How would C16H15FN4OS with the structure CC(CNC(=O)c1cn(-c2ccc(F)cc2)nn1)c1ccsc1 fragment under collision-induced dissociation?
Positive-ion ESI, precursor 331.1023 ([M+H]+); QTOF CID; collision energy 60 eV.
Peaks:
above 30% of base peak at m/z 97.0109 [C5H5S+], 134.0406.
5-30% at m/z 85.0105 [C4H5S+], 91.0543, 95.0293 [C6H4F+], 107.0295, 109.0450 [C7H6F+], 162.0356.
below 5% at m/z 77.0386 [C6H5+], 79.0544 [C6H7+], 81.0696, 83.0289, 110.0188, 122.0402, 124.0554, 125.0429, 136.0565, 147.0266, 149.0304.
CCS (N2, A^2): 177.4
